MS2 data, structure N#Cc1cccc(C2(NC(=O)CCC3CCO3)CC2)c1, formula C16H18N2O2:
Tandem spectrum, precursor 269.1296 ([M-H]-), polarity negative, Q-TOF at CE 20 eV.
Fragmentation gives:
# MZ	Intensity	assignment
239.1192	1.00	C15H15N2O-
237.1034	0.31	C15H13N2O-
184.0637	0.22	C11H8N2O-
157.0775	0.21	C10H9N2-
269.1305	0.19	C16H17N2O2-
102.0348	0.12	C7H4N-
267.1156	0.08
183.0562	0.06	C11H7N2O-
155.0613	0.05	C10H7N2-
136.0765	0.04	C8H10NO-
169.0405	0.04	C10H5N2O-
221.1088	0.03	C15H13N2-
82.0292	0.02	C4H4NO-
140.0511	0.02	C10H6N-
Ion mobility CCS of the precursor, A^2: 167.0
